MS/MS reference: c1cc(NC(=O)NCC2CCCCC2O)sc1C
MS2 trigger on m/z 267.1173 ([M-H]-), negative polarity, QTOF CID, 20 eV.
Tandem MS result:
85.0120 9 C4H5S-
97.0662 3 C6H9O-
109.0661 13 C7H9O-
112.0227 100 C5H6NS-
154.0879 79 C8H12NO2-
267.1173 12 C13H19N2O2S-
